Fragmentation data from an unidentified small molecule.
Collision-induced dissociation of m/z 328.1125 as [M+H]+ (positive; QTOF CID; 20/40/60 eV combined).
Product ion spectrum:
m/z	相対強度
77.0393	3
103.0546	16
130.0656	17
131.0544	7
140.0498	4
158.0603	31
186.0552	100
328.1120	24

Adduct [M+H]+ -> M = 328.1125 - 1.0073 = 327.1052 Da
Elemental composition C17H17N3O2S (+3.3 ppm, RDBE 11), picked from 58 formulas within 10 ppm.
Reading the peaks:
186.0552 C11H8NO2+, loss of C6H10N2S
158.0603 C10H8NO+, loss of C7H10N2OS
140.0498 C10H6N+, loss of C7H12N2O2S
130.0656 C9H8N+, loss of C8H10N2O2S
77.0393 C6H5+, loss of C11H13N3O2S
The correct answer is 6-(furan-2-yl)-N,2-dimethyl-N-[(2-methyl-1,3-thiazol-4-yl)methyl]pyridine-3-carboxamide, C17H17N3O2S, SMILES Cc1nc(CN(C)C(=O)c2ccc(-c3ccco3)nc2C)cs1.
